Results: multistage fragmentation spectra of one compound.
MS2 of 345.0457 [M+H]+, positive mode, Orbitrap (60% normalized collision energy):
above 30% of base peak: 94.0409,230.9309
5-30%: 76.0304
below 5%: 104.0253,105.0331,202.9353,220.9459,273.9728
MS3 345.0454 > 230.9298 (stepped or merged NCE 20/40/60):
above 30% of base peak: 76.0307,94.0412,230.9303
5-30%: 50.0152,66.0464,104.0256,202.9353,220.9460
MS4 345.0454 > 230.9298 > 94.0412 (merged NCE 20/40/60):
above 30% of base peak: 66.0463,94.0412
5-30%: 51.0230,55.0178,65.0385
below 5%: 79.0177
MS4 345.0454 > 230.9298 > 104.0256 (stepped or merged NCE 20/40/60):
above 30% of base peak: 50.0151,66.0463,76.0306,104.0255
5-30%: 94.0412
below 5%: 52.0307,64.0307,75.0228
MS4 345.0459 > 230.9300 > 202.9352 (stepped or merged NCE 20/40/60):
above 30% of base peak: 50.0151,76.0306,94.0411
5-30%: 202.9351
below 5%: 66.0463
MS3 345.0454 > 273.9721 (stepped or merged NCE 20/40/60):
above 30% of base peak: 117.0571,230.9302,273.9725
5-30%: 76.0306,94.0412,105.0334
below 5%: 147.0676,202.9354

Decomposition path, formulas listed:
C13H18IN2O+ -(C6H14N2)-> C7H4IO+ -(I)-> C7H4O+
C13H18IN2O+ -(C6H14N2)-> C7H4IO+ -(CO)-> C6H4I+
C13H18IN2O+ -(C4H9N)-> C9H9INO+
Question: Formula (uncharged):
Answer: C13H17IN2O
Question: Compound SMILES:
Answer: CCN1CCN(C(=O)c2ccccc2I)CC1
Question: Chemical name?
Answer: (4-Ethylpiperazin-1-yl)(2-iodophenyl)methanone
